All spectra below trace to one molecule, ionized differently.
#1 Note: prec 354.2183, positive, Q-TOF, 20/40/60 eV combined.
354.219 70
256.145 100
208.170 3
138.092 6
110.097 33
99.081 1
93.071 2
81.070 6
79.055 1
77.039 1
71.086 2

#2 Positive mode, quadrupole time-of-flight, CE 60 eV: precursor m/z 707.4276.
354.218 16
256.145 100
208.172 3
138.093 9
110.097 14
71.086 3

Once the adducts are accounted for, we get 353.2110 from 354.2183 as [M+H]+, 353.2102 from 707.4276 as [2M+H]+.
FORMULA	C21H27N3O2
FRAGMENTS	from the [M+H]+ precursor, 256.145 C15H18N3O+; 208.170 C13H22NO+; 138.092 C8H12NO+; 110.097 C7H12N+; 81.070 C6H9+
SMILES	CCC(CC)C(=O)N1CC2CCCC2(c2nc(-c3ccccc3)no2)C1
